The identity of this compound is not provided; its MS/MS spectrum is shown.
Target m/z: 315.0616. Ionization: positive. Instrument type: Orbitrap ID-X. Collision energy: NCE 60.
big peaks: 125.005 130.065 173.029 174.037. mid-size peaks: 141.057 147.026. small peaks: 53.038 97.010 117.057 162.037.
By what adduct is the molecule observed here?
[M+H]+
What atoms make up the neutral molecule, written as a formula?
C16H14N2OS2
Q: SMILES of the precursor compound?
Cc1csc(C(=O)NCc2cccnc2-c2cccs2)c1
